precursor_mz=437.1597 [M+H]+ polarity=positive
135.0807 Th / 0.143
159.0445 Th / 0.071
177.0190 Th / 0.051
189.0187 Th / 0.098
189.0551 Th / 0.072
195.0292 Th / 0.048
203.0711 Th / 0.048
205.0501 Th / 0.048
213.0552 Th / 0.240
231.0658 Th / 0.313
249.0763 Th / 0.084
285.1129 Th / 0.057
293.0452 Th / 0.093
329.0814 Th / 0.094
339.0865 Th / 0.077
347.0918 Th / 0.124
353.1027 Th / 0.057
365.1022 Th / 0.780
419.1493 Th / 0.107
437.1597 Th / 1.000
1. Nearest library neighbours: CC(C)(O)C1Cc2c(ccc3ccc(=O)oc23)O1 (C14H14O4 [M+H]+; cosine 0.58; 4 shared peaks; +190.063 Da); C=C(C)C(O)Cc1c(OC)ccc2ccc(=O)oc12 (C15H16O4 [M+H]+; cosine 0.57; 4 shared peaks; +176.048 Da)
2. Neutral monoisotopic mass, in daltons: 436.1522
3. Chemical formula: C25H24O7
4. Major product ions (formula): 419.1493 C25H23O6+; 365.1022 C21H17O6+; 347.0918 C21H15O5+; 329.0814 C21H13O4+; 293.0452 C17H9O5+; 249.0763 C13H13O5+; 231.0658 C13H11O4+; 213.0552 C13H9O3+
5. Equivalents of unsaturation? 14
6. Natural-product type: Shikimates and Phenylpropanoids; Isoflavonoids
7. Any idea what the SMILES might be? CC(C)=CCc1c2c(c(O)c3c1OC1Oc4cc(O)ccc4C1(O)C3=O)C=CC(C)(C)O2
8. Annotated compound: Erysenegalensein J
9. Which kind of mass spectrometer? Orbitrap ID-X
10. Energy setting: NCE 20/45/60 merged
